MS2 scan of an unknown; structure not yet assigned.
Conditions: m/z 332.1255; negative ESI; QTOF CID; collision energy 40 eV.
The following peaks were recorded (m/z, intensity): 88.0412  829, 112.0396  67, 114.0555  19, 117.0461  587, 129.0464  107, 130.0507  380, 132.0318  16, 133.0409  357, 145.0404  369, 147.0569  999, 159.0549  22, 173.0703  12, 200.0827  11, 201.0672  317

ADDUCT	[M-H]-
NEUTRAL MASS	333.1325
PRECURSOR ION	C16H18N3O5-
FRAGMENTS	147.0569 C8H7N2O-; 117.0461 C7H5N2-; 88.0412 C3H6NO2-
FORMULA	C16H19N3O5
RDBE	9
GROUPS	ester; amide; lactam; benzene ring
SMILES	CC(=O)NC(C)C(=O)OC(C)C(=O)N1CC(=O)Nc2ccccc21
